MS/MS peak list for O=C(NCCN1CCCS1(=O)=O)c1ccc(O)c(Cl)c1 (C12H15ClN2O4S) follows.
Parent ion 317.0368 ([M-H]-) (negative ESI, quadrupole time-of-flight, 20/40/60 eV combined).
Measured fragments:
(91.9818 64)
(120.0125 76)
(125.9879 97)
(126.9960 182)
(151.9908 139)
(153.9822 41)
(166.0066 256)
(170.0013 133)
(182.0019 124)
(196.0177 396)
(225.0439 351)
(317.0375 999)
Ion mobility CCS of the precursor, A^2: 170.3
